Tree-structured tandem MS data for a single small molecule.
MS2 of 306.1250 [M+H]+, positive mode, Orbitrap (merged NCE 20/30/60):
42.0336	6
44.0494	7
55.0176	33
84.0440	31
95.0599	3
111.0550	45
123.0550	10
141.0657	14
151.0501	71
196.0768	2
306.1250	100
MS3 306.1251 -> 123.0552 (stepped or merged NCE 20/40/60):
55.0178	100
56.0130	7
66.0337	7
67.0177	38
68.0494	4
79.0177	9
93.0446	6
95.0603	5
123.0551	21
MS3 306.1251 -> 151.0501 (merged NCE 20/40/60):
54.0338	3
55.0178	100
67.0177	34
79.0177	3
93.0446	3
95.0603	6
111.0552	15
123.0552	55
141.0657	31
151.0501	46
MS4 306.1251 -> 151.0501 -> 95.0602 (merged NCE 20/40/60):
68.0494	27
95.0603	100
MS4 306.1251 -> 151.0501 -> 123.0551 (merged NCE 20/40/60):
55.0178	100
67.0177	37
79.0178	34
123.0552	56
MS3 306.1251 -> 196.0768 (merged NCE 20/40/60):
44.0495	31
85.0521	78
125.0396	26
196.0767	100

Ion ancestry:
C15H17FN3O3+ -(C9H10FNO2)-> C6H7N2O+
C15H17FN3O3+ -(C8H10FNO)-> C7H7N2O2+ -(C2O2)-> C5H7N2+
C15H17FN3O3+ -(C8H10FNO)-> C7H7N2O2+ -(CO)-> C6H7N2O+
C15H17FN3O3+ -(C5H6N2O)-> C10H11FNO2+
- Deduce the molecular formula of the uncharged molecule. C15H16FN3O3
- Can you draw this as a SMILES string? Cc1cc(=O)n(CC(=O)NCCOc2ccc(F)cc2)cn1
